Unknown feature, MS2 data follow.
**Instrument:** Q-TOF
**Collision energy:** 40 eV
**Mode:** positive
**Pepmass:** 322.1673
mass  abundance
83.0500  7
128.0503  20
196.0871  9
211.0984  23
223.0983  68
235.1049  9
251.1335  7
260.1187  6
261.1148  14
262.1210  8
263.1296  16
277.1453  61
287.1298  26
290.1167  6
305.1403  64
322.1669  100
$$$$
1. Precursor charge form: [M+H]+
2. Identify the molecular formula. C18H19N5O
3. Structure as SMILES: CC1CN(c2cc(-c3ccccc3)nc3ccnn23)CC1C(N)=O
